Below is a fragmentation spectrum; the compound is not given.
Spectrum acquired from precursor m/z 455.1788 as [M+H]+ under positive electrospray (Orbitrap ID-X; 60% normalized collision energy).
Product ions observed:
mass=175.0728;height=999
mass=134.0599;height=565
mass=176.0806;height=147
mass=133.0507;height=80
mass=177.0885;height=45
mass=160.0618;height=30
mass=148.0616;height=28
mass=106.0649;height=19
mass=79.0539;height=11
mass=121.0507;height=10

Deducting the [M+H]+ adduct from the precursor gives 455.1788 - 1.0073 = 454.1715 Da.
A 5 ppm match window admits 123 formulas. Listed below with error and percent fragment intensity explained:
C19H28FN6O2PS -0.2 ppm, 100%
C20H27F5N2O2S +0.4 ppm, 94%
C20H22N8O5 +0.5 ppm, 100%
C20H28ClFN6OS -0.6 ppm, 100%
C18H24F2N8O2S +0.9 ppm, 100%
Rather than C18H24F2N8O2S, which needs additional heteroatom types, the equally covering C20H22N8O5 is selected (+0.5 ppm, RDBE 14).
Taking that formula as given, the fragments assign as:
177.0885 C7H9N6+, loss of C13H14N2O5
176.0806 C7H8N6+, loss of C13H15N2O5
175.0728 C7H7N6+, loss of C13H16N2O5
134.0599 C8H8NO+, loss of C12H15N7O4
Substructures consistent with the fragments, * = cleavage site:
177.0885 *Cc1cnc2nc(N)nc(N)c2n1
176.0806 *Cc1cnc2nc(N)nc(N)c2n1
175.0728 *Cc1cnc2nc(N)nc(N)c2n1
134.0599 *C(=O)c1ccc(N(*)C)cc1
Our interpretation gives methotrexate (C20H22N8O5): CN(Cc1cnc2nc(N)nc(N)c2n1)c1ccc(C(=O)NC(CCC(=O)O)C(=O)O)cc1
